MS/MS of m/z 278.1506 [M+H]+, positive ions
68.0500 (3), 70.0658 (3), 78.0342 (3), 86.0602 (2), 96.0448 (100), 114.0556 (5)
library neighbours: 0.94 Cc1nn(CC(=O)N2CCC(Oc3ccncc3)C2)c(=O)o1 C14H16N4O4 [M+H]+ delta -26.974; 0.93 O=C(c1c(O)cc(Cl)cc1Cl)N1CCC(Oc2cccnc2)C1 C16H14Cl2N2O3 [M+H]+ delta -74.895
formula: C14H19N3O3
diagnostic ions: 70.0658 = pyrrolinium (proline/pyrrolidine immonium)
smiles: CC(=O)N(C)CC(=O)N1CCC(Oc2ccncc2)C1
instrument: Bruker timsTOF Pro 2
collision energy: 60 eV
